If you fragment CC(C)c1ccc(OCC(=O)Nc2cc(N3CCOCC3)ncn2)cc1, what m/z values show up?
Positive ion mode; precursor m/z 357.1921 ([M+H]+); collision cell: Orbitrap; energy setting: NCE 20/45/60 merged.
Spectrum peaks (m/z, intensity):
m/z | 357.1921 | 221.1037 | 181.1085 | 180.1007 | 191.0928 | 193.1086 | 149.0820 | 135.0663
Abundance | 100 | 24 | 24 | 17 | 14 | 13 | 6 | 6
